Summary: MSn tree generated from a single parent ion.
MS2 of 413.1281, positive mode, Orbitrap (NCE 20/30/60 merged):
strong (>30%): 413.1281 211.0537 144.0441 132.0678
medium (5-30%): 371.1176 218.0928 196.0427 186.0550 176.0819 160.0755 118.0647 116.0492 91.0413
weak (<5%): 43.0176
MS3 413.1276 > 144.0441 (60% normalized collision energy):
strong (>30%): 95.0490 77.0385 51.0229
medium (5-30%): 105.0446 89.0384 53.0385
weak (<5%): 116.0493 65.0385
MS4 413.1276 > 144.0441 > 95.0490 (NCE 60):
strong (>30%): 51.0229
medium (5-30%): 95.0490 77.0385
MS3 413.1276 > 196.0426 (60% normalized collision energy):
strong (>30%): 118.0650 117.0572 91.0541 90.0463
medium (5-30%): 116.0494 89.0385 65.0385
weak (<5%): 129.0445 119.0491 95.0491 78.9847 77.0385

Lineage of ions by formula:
C20H21N4O4S+ -(C11H15N3O3S)-> C9H6NO+
C20H21N4O4S+ -(C11H11N3O2)-> C9H10NO2S+
In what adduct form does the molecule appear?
[M+H]+
Candidate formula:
C20H20N4O4S
Suggested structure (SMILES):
CC(=NNC(=O)c1c(-c2ccccc2)noc1C)c1ccc(NS(C)(=O)=O)cc1
